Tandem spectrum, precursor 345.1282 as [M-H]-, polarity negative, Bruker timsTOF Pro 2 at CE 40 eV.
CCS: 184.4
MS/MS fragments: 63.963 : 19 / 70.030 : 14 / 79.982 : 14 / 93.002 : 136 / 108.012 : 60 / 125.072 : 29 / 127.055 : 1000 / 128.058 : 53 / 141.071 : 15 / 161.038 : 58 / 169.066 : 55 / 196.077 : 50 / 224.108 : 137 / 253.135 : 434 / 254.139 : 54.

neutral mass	346.1351
precursor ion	C18H21N2O3S-
fragments	253.135 C16H17N2O-, 224.108 C15H14NO-, 161.038 C5H9N2O2S-, 108.012 C2H6NO2S-, 93.002 C2H5O2S-
formula	C18H22N2O3S
rdbe	9
groups	amide, sulfonamide, benzene ring, piperidine
smiles	CCS(=O)(=O)N1CCC(NC(=O)c2cccc3ccccc23)CC1
